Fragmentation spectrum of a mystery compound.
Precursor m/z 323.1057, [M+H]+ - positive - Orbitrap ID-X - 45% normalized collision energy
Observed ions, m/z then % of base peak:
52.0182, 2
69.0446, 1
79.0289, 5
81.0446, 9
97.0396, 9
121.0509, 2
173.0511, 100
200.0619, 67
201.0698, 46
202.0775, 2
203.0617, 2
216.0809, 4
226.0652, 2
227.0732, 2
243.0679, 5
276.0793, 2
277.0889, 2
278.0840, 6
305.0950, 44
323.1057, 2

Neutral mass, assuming [M+H]+: 323.1057 - 1.0073 = 322.0984 Da.
Accurate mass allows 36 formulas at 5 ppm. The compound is C16H11FN6O (+1.8 ppm, 14 rings plus double bonds).
Fragment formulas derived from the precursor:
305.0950 C16H10FN6+, loss of water (H2O)
243.0679 C12H8FN4O+, loss of C4H4N2
200.0619 C11H7FN3+, loss of C5H5N3O
81.0446 C4H5N2+, loss of C12H7FN4O
79.0289 C4H3N2+, loss of C12H9FN4O
Structure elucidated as O=C(NNc1nc2cc(F)ccc2n2cccc12)c1cnccn1; its formula is C16H11FN6O.
What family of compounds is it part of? Diazanaphthalenes / Benzodiazines
